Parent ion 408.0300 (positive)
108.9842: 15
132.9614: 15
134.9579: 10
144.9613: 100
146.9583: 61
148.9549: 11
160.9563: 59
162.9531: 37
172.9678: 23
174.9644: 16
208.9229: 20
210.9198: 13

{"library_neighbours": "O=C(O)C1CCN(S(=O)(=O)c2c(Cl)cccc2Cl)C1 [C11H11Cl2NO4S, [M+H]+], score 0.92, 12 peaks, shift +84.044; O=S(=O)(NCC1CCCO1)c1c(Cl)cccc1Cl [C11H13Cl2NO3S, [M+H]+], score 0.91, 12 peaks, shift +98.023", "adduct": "[M+NH4]+", "candidate_formulas": "C13H12Cl2N4O4S (+1.4 ppm), C12H6N8O4S2 (+2.1 ppm), C11H11ClF4N4OS2 (-9.5 ppm); 228 CHNOPSFCl formulas within 10 ppm", "formula": "C13H12Cl2N4O4S", "fragments": "208.9229 C6H3Cl2O2S+, 144.9613 C6H3Cl2+, 108.9842 C6H2Cl+", "groups": "amide, sulfonamide, benzene ring, pyrrolidine, aryl chloride", "smiles": "NC(=O)c1noc(C2CCCN2S(=O)(=O)c2c(Cl)cccc2Cl)n1", "instrument": "Bruker timsTOF Pro 2", "collision_energy": "60 eV", "ccs": "182.0"}
